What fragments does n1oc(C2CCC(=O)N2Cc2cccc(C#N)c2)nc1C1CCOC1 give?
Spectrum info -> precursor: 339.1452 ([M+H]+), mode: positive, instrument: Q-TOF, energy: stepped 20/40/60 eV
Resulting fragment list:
≤ 5 %:
339.146 [C18H19N4O3+]
5–30 %:
89.040 [C7H5+]
> 30 %:
116.051 [C8H6N+]; 199.088 [C12H11N2O+]
